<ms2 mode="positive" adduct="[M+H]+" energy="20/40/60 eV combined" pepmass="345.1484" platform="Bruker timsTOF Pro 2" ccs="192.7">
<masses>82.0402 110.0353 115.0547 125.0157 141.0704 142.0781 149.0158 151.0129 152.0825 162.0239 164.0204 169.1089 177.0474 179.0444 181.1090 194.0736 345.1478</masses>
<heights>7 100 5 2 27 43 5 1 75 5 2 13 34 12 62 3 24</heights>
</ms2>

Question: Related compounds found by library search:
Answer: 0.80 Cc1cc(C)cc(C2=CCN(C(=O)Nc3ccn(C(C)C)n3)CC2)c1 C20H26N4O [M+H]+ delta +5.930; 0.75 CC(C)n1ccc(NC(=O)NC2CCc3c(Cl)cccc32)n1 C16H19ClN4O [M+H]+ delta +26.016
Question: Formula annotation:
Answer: C18H21ClN4O
Question: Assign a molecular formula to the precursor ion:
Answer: C18H22ClN4O+
Question: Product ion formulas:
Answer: 181.1090 C8H13N4O+, 177.0474 C11H10Cl+, 152.0825 C7H10N3O+, 142.0781 C11H10+, 110.0353 C4H4N3O+
Question: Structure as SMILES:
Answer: CC(C)n1ccc(NC(=O)N2CC=C(c3cccc(Cl)c3)CC2)n1
